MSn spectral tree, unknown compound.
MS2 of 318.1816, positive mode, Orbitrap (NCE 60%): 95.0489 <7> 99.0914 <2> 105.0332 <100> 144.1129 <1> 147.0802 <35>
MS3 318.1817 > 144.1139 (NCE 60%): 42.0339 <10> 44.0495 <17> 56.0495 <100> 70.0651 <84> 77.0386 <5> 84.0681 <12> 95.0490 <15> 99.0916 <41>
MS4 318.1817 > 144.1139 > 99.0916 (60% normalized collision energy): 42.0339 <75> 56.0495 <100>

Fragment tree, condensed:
C17H24N3O3+ -(C11H10O2)-> C6H14N3O+ -(CH3NO)-> C5H11N2+
Question: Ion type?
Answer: [M+H]+
Question: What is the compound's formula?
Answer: C17H23N3O3
Question: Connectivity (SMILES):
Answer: NC(=O)CN1CCN(C(=O)C2(c3ccccc3)CCCO2)CC1
